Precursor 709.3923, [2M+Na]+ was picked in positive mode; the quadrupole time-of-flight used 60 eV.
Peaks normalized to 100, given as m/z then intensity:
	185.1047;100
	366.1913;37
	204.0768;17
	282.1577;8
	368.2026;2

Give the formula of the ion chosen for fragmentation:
C36H50N10NaO4+
Q: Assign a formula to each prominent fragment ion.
282.1577 C15H21N3NaO+, 204.0768 C10H10N3O2+, 185.1047 C10H14N2Na+
What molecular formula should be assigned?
C18H25N5O2
SMILES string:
C(=O)(NC(c1nc(C)no1)C(C)C)N1CCN(C)c2ccccc2C1
